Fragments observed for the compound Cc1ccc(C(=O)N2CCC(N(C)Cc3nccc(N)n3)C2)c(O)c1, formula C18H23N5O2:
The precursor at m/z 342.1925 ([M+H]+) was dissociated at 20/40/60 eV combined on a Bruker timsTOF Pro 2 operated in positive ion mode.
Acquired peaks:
MZ:68.050 | int:3
MZ:70.065 | int:4
MZ:72.068 | int:4
MZ:77.039 | int:7
MZ:79.055 | int:3
MZ:96.056 | int:18
MZ:107.049 | int:8
MZ:110.072 | int:10
MZ:122.071 | int:3
MZ:123.067 | int:3
MZ:135.045 | int:47
MZ:137.083 | int:7
MZ:139.098 | int:37
MZ:163.098 | int:4
MZ:179.129 | int:4
MZ:180.126 | int:16
MZ:204.103 | int:10
MZ:208.157 | int:100
MZ:342.194 | int:66
CCS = 178.4
